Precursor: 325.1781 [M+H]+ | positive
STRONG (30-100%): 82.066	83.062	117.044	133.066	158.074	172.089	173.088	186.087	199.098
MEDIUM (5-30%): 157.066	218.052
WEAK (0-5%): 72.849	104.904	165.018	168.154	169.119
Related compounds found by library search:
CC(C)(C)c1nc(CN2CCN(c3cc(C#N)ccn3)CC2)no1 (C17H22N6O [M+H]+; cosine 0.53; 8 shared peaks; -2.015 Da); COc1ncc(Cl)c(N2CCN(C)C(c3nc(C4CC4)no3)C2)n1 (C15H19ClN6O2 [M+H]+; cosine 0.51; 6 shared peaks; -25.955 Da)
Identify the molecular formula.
C17H20N6O
What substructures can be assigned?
tertiary amine; nitrile; pyridine; piperazine
Any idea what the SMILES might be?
Cc1ccc(C#N)c(N2CCN(C)C(c3nc(C4CC4)no3)C2)n1
Instrument:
Bruker timsTOF Pro 2
Collision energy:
60 eV
Collision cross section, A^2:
261.0
